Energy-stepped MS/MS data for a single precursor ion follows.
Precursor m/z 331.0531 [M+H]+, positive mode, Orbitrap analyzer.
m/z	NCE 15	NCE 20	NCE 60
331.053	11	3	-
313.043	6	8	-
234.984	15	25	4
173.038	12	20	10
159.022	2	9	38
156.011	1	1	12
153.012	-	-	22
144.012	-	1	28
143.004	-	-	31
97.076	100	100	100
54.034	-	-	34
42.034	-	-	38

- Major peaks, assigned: 234.984 C6H7N2O4S2+; 173.038 C6H9N2O2S+; 159.022 C5H7N2O2S+; 156.011 C6H6NO2S+; 153.012 C6H5N2OS+; 144.012 C5H6NO2S+; 143.004 C5H5NO2S+; 97.076 C5H9N2+
- State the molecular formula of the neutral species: C11H14N4O4S2
- Inferred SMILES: Cc1n[nH]c(C)c1S(=O)(=O)NCCc1nc(C(=O)O)cs1
